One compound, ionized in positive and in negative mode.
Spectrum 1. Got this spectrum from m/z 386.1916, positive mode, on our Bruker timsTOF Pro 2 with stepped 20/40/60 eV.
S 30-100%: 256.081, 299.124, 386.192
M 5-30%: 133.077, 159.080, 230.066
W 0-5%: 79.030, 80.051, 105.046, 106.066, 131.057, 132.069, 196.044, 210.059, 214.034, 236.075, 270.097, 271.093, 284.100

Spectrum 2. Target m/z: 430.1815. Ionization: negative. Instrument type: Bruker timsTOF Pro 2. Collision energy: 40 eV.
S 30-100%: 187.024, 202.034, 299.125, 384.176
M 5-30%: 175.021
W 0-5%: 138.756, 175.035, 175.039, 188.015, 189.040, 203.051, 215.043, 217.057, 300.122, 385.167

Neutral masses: 385.1843 from 386.1916 as [M+H]+, 385.1833 from 430.1815 as [M+HCOO]-.
Question: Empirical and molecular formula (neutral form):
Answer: C16H22F3N7O
Question: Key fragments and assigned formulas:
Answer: from the [M+HCOO]- precursor, 384.176 C16H21F3N7O-; 299.125 C12H14F3N6-; 202.034 C6H3F3N5-; 189.040 C6H4F3N4-; 187.024 C6H2F3N4-
Question: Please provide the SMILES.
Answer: CC(C)NC(=O)CN1CCCN(c2ccc3nnc(C(F)(F)F)n3n2)CC1
Question: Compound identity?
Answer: N-(propan-2-yl)-2-{4-[3-(trifluoromethyl)-[1,2,4]triazolo[4,3-b]pyridazin-6-yl]-1,4-diazepan-1-yl}acetamide
